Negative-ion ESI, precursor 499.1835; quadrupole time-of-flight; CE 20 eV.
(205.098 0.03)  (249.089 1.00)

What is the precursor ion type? [2M-H]-. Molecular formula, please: C12H14N2O4. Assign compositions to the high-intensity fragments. 249.089 C12H13N2O4-. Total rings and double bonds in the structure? 7. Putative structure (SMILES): CC1(NC(=O)c2ccnc(C(=O)O)c2)CCOC1. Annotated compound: 4-[(3-methyloxolan-3-yl)carbamoyl]pyridine-2-carboxylic acid.
